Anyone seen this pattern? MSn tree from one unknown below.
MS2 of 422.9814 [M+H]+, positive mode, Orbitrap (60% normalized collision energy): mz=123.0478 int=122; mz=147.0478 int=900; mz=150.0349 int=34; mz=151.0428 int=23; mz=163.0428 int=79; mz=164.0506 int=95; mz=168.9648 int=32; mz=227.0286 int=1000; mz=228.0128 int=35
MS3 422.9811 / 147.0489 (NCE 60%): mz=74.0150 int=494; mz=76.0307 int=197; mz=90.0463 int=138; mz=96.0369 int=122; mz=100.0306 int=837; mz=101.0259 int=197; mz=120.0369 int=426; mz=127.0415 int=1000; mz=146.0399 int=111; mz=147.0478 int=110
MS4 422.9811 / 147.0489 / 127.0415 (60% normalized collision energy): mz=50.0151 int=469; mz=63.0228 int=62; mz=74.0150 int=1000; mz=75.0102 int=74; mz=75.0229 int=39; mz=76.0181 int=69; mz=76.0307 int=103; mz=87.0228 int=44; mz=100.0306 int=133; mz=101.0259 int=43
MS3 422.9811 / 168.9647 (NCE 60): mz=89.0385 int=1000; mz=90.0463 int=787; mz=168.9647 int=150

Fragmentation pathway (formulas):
C17H13BrFN2O3S+, minus C8H7BrNO3S gives C9H6FN+, minus FH gives C9H5N+
C17H13BrFN2O3S+, minus C10H7FN2O3S gives C7H6Br+
1. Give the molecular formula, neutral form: C17H12BrFN2O3S
2. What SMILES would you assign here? O=C(Cc1ccc(Br)cc1)NS(=O)(=O)c1ccc(F)c2ncccc12
